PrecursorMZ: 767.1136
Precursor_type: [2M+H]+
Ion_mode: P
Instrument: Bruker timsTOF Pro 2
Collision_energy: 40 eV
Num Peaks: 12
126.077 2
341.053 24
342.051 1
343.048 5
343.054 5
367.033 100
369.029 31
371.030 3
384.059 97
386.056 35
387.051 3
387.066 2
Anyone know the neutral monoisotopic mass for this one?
383.0518
MolecularFormula:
C13H16ClF2N3O4S
